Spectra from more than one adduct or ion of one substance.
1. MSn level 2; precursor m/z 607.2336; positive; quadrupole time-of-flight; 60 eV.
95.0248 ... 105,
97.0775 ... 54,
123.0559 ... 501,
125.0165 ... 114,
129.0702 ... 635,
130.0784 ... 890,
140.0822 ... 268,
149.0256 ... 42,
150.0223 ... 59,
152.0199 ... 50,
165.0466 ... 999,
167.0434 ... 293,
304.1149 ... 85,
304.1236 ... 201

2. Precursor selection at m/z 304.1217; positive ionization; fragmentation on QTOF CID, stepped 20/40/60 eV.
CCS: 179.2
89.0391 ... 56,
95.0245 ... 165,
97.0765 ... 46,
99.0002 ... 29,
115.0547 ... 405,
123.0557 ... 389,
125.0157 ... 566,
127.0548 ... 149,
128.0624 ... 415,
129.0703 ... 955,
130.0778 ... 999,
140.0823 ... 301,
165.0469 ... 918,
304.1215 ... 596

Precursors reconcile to 303.1132 from 607.2336 as [2M+H]+; 303.1144 from 304.1217 as [M+H]+.
Q: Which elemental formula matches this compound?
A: C16H18ClN3O
Q: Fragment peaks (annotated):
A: from the [M+H]+ precursor, 165.0469 C10H10Cl+; 130.0778 C10H10+; 129.0703 C10H9+; 128.0624 C10H8+; 125.0157 C7H6Cl+
Q: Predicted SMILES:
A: CCn1cc(C(=O)NC2CC(c3ccccc3Cl)C2)cn1
